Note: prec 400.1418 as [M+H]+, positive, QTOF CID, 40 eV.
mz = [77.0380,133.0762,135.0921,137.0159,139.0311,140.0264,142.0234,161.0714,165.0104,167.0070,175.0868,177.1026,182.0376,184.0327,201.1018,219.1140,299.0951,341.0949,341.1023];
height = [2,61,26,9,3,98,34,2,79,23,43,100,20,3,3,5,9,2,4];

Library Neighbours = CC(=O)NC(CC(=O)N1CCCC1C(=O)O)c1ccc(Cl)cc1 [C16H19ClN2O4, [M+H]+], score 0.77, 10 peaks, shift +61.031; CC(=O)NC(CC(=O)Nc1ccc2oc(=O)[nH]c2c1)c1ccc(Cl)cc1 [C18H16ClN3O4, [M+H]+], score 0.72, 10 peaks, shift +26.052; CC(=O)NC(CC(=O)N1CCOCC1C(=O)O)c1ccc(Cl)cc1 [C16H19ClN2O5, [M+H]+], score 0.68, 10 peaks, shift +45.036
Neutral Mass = 399.1350
Formula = C21H22ClN3O3
Fragments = 182.0376 C9H9ClNO+; 177.1026 C10H13N2O+; 175.0868 C10H11N2O+; 165.0104 C9H6ClO+; 140.0264 C7H7ClN+; 137.0159 C8H6Cl+; 135.0921 C8H11N2+; 133.0762 C8H9N2+
Smiles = C(C)(=O)N1CCc2cc(NC(=O)CC(NC(C)=O)c3ccc(Cl)cc3)ccc21
